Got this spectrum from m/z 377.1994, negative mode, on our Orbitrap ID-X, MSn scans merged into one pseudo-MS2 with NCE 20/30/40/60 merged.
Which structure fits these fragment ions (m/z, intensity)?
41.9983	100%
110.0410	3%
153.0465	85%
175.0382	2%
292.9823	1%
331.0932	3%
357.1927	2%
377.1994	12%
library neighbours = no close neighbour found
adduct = [M-H]-
formula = C19H27FN4O3
precursor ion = C19H26FN4O3-
diagnostic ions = 41.9983 = cyanate
smiles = NC(=O)c1ccc(F)c(NC(=O)NCC2(N3CCOCC3)CCCCC2)c1
